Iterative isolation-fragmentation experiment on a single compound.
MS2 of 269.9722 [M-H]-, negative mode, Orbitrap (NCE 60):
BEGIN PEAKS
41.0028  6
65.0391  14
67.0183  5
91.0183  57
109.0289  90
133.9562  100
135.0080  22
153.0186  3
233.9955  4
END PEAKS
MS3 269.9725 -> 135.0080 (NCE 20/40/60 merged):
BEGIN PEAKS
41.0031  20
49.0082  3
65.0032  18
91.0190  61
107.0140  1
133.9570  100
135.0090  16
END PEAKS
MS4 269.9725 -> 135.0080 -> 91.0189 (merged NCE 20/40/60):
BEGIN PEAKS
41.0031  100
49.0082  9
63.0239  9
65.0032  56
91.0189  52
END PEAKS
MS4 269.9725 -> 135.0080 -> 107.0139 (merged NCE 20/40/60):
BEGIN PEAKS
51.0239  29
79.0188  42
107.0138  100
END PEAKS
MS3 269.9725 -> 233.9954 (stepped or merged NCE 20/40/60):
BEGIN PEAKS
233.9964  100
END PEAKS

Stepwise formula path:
C11H6Cl2NO3- -(C4H3Cl2N)-> C7H3O3- -(CO2)-> C6H3O-
C11H6Cl2NO3- -(C4H3Cl2N)-> C7H3O3- -(CO)-> C6H3O2-
C11H6Cl2NO3- -(ClH)-> C11H5ClNO3-
Q: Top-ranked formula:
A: C11H7Cl2NO3
Q: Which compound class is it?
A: Organic oxygen compounds > Organooxygen compounds
Q: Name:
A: Pyoluteorin
Q: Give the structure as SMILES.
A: O=C(c1cc(Cl)c(Cl)[nH]1)c1c(O)cccc1O
Q: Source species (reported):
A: Pseudomonas fluorescens, Pseudomonas aeruginosa
